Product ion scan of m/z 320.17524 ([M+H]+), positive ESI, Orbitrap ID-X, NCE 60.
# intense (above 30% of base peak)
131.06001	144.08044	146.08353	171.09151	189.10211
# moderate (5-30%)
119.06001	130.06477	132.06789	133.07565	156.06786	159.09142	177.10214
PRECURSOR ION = C20H22N3O+
FRAGMENTS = 189.10211 C11H13N2O+; 171.09151 C11H11N2+; 146.08353 C9H10N2+; 144.08044 C10H10N+; 131.06001 C8H7N2+
DIAGNOSTIC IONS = 130.06477 = indolylmethyl (quinolinium)
FORMULA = C20H21N3O
RDBE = 12
GROUPS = alcohol, benzene ring, indole, imidazole
SMILES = c1(Cc2c(C)[nH]c3ccccc23)nc2ccccc2n1CC(C)O
